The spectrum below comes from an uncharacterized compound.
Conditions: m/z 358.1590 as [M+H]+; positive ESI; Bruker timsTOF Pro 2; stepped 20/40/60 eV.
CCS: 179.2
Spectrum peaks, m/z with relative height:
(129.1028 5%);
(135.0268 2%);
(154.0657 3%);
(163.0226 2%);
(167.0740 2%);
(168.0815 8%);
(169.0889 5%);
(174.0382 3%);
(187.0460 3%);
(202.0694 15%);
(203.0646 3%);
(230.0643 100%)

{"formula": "C19H23N3O2S", "smiles": "CN1CCCN(C(=O)c2c(-n3cccc3)sc3c2CCCC3)CC1=O", "name": "1-methyl-4-[2-(1H-pyrrol-1-yl)-4,5,6,7-tetrahydro-1-benzothiophene-3-carbonyl]-1,4-diazepan-2-one"}
